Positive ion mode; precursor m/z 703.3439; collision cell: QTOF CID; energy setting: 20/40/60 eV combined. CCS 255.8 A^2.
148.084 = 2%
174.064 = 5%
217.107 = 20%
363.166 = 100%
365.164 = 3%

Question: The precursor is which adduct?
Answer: [2M+Na]+
Question: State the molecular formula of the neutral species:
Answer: C16H20N8O
Question: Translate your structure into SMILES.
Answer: CC(NC(=O)NCCCn1cccn1)c1nnnn1-c1ccccc1
